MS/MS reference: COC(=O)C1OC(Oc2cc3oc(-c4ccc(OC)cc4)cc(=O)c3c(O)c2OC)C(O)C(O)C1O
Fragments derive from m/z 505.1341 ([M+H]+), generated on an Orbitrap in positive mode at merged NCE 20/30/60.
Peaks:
300.063 (75) = C16H12O6+ | 315.086 (100) = C17H15O6+
